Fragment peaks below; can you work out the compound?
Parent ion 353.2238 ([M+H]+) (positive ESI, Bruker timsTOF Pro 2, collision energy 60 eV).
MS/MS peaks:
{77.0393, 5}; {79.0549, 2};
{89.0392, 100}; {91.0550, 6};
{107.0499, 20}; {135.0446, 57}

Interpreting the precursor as [M+H]+ gives M = 353.2238 - 1.0073, i.e. 352.2165 Da.
Within 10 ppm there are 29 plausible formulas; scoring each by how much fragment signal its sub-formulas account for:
C20H33O3P -0.6 ppm, 100%
C21H33ClO2 -1.1 ppm, 100%
C22H28N2O2 +4.1 ppm, 100%
C22H28N2O2 or C20H33O3P? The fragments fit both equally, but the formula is C22H28N2O2 (+4.1 ppm, RDBE 10).
Which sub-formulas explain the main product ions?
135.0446 C8H7O2+, loss of C14H22N2
107.0499 C7H7O+, loss of C15H22N2O
91.0550 C7H7+, loss of C15H22N2O2; benzyl/tropylium
89.0392 C7H5+, loss of C15H24N2O2
77.0393 C6H5+, loss of C16H24N2O2; phenyl
Bond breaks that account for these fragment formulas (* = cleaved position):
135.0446 *C(=O)c1cccc(CO)c1
107.0499 *c1cccc(CO)c1
91.0550 *Cc1ccccc1
89.0392 *Cc1ccccc1
Structure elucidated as O=C(c1cccc(CO)c1)N1CCCN(CCCc2ccccc2)CC1; its formula is C22H28N2O2.
